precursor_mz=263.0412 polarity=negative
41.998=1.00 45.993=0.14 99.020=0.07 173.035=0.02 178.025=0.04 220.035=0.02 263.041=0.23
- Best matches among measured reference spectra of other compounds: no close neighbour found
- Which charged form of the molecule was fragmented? [M-H]-
- Which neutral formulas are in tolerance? C5H8F4N4O4 (+1.2 ppm), C9H12O9 (+1.3 ppm), C10H8N4O5 (-3.8 ppm), C6H4F4N8 (-3.9 ppm), C15H14Cl2 (+4.6 ppm); 19 CHNOPSFCl formulas within 5 ppm
- Molecular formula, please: C10H8N4O5
- Anyone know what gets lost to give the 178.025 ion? C3H3NO2
- What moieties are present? imide, nitro, urea, furan
- Name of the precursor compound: Furagin
- Deduced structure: O=C1CN(N=CC=Cc2ccc([N+](=O)[O-])o2)C(=O)N1
- MS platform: Orbitrap ID-X, MSn scans merged into one pseudo-MS2
- Which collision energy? stepped or merged NCE 20/30/40/60
